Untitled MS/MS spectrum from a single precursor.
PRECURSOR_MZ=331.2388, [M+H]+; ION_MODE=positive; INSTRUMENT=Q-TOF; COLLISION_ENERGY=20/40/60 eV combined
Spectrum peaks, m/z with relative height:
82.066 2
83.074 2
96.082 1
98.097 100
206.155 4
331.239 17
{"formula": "C20H30N2O2", "smiles": "CCC1(C(=O)N2CCC(Oc3cc(C)ccc3C)CC2)CCCN1"}
